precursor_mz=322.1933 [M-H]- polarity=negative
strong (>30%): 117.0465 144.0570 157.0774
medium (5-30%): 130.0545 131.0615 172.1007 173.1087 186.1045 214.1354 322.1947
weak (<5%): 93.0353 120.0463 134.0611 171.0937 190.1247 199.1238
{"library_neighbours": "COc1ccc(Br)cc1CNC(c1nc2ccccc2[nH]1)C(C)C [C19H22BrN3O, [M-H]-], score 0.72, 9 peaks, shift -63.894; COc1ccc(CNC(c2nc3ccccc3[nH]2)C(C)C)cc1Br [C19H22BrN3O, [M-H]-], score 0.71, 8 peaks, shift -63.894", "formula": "C20H25N3O", "fragments": "157.0774 C10H9N2-; 144.0570 C8H6N3-; 117.0465 C7H5N2-", "groups": "methoxy, secondary amine, benzene ring, imidazole", "smiles": "COc1ccccc1C(C)NC(c1nc2ccccc2[nH]1)C(C)C", "instrument": "Bruker timsTOF Pro 2", "collision_energy": "40 eV", "ccs": "180.9"}
